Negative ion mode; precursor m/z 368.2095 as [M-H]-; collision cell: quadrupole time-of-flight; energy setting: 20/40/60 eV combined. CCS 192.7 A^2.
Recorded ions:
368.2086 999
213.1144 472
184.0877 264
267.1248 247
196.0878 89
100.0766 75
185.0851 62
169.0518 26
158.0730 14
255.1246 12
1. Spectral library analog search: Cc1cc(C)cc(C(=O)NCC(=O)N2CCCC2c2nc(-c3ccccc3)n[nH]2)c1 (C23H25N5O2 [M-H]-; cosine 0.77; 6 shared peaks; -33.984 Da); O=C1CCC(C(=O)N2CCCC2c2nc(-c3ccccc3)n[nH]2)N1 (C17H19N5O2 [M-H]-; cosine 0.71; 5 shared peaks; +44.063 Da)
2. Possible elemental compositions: C20H27N5O2 (+0.8 ppm), C16H35NO6S (-4.7 ppm), C13H32FN7S2 (+6.3 ppm), C14H32ClN5O4 (+6.8 ppm), C15H33FN3O4P (-6.8 ppm); 33 CHNOPSFCl formulas within 10 ppm
3. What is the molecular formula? C20H27N5O2
4. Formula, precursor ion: C20H26N5O2-
5. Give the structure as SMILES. CC(C)CC(=O)NCCC(=O)N1CCCC1c1nc(-c2ccccc2)n[nH]1
